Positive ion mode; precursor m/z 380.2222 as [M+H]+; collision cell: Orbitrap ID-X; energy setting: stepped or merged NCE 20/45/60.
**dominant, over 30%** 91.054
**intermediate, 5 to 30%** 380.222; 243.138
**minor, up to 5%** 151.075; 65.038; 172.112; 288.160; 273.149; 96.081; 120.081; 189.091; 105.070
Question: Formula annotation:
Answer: C24H29NO3
Question: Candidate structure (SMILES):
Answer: COc1cc2c(cc1OC)C(=O)C(CC1CCN(Cc3ccccc3)CC1)C2
Question: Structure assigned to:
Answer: donepezil
